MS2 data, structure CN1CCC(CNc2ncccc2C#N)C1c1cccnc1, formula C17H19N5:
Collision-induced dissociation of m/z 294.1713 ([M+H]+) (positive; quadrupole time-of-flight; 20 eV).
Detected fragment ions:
strong (above 30% of base peak): 294.1716 [C17H20N5+], 163.1233 [C10H15N2+]
medium (5-30%): 175.1236 [C11H15N2+], 263.1293 [C16H15N4+], 120.0813 [C8H10N+], 96.0810 [C6H10N+], 132.0559 [C7H6N3+], 132.0802 [C9H10N+]
CCS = 171.0
